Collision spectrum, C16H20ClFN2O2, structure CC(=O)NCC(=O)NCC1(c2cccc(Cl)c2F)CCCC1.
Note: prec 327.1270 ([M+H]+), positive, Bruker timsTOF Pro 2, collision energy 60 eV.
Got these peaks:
{107.030, 5} "C7H4F+"; {108.037, 3} "C7H5F+"; {133.046, 7} "C9H6F+"; {134.053, 14} "C9H7F+"; {143.007, 100} "C7H5ClF+"; {169.022, 8} "C9H7ClF+"
